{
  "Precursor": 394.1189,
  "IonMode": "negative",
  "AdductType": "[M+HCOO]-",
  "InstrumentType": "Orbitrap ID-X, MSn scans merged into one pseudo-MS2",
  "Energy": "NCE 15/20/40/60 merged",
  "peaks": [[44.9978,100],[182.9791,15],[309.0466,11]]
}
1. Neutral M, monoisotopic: 349.1209
2. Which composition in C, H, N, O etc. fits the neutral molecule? C15H19N5O3S
3. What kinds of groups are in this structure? amide; alcohol; piperazine; thiophene
4. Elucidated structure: CC(O)C(=O)N1CCN(C(=O)c2cn(Cc3cccs3)nn2)CC1
